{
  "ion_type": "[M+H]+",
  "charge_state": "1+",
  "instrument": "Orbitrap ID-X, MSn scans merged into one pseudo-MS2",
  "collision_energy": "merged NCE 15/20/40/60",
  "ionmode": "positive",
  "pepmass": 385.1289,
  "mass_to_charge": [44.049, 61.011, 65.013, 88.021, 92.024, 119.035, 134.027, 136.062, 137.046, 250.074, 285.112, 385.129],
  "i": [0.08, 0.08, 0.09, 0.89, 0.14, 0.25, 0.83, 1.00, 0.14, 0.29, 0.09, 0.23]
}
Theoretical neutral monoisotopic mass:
384.1216
Which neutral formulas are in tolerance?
C14H20N6O5S (+0.1 ppm), C16H23F3O5S (-0.5 ppm), C15H13FN10O2 (+2.4 ppm); 69 CHNOPSFCl formulas within 5 ppm
Q: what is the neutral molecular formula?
C14H20N6O5S
Which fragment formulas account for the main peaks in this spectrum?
250.074 C9H16NO5S+; 136.062 C5H6N5+; 134.027 C4H8NO2S+; 119.035 C5H3N4+; 88.021 C3H6NS+
Diagnostic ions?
136.062 = protonated adenine
Is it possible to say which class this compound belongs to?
Nucleosides, nucleotides, and analogues > 5-deoxyribonucleosides > 5-deoxy-5-thionucleosides
NP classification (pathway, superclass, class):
Carbohydrates / Nucleosides
Structure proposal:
OC1C(O)C(CSCCC(N)C(=O)O)OC1n1cnc2c(N)ncnc21
Name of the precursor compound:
S-adenosylhomocysteine
